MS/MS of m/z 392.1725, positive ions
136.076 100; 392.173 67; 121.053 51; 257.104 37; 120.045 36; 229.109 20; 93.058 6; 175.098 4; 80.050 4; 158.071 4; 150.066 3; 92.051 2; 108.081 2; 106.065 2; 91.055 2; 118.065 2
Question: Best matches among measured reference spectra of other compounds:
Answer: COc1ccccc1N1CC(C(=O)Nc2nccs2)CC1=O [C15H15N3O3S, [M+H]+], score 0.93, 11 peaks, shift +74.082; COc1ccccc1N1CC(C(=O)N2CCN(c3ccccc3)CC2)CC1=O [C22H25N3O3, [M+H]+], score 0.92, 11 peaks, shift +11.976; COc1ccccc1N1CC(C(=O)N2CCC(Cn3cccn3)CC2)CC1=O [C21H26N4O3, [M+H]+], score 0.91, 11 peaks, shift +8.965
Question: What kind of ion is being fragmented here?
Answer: [M+H]+
Question: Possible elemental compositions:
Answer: C21H21N5O3 (+2.0 ppm), C19H26N3O4P (-2.2 ppm), C15H26FN5O4S (-9.5 ppm); 100 CHNOPSFCl formulas within 10 ppm
Question: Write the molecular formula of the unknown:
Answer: C21H21N5O3
Question: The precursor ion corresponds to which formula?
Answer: C21H22N5O3+
Question: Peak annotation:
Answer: 257.104 C13H13N4O2+; 229.109 C12H13N4O+; 175.098 C9H11N4+; 158.071 C9H8N3+; 136.076 C8H10NO+; 120.045 C7H6NO+; 93.058 C6H7N+; 80.050 C5H6N+
Question: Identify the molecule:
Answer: 1-(2-methoxyphenyl)-5-oxo-N-{1-[(pyridin-4-yl)methyl]-1H-pyrazol-4-yl}pyrrolidine-3-carboxamide
Question: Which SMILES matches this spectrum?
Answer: COc1ccccc1N1CC(C(=O)Nc2cnn(Cc3ccncc3)c2)CC1=O
Question: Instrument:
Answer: Bruker timsTOF Pro 2
Question: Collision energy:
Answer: 20/40/60 eV combined
Question: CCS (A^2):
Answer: 185.4
